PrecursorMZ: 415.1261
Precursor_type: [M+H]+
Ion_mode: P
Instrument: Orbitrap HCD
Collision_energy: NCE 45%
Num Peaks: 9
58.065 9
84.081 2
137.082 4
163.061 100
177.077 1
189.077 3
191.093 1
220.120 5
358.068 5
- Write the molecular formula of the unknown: C17H18ClF3N6O
- Compound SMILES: c1nc(N2CCN(C)CC2)ncc1NC(=O)Nc1ccc(Cl)c(C(F)(F)F)c1
